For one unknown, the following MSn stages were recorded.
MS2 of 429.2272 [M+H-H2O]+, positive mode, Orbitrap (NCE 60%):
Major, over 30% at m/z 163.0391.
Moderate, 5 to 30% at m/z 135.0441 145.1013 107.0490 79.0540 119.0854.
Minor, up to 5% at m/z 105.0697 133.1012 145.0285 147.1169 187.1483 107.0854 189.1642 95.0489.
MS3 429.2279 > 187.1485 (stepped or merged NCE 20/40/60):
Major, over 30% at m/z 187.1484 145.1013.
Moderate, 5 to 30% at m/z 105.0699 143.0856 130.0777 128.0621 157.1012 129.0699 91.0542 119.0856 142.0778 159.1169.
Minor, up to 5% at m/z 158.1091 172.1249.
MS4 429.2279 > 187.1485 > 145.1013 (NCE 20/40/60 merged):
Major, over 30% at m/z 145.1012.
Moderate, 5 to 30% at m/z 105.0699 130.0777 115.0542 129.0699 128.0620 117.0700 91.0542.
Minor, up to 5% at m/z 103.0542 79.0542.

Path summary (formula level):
C25H33O6+ -(C11H14O6)-> C14H19+ -(C3H6)-> C11H13+
State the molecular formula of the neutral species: C25H34O7. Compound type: Organoheterocyclic compounds / Benzofurans. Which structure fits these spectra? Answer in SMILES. CC(=O)OC1C(O)CC2(C)C(CCC(C)C23Cc2c(O)cc(CO)c(C=O)c2O3)C1(C)C.
